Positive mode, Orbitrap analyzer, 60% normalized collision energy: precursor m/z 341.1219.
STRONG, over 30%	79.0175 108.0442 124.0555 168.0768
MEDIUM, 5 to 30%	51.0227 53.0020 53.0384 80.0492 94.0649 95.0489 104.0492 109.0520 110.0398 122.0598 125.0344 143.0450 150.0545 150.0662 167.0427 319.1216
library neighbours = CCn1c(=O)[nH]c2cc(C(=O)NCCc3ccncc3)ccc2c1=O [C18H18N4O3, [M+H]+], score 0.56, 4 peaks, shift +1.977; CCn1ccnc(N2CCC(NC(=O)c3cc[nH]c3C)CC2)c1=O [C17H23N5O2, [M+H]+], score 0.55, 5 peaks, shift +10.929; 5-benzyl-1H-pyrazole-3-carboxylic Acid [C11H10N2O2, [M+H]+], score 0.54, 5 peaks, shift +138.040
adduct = [M+H]+
candidate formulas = C15H15F3N4O2 (-0.3 ppm), C10H16ClF3N8 (+2.3 ppm), C14H22F2O5S (-2.9 ppm), C12H22ClFN4O2S (+3.0 ppm); 39 CHNOPSFCl formulas within 5 ppm
formula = C15H15F3N4O2
smiles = O=C(CCc1ccc(=O)[nH]c1)N1CCn2nc(C(F)(F)F)cc2C1
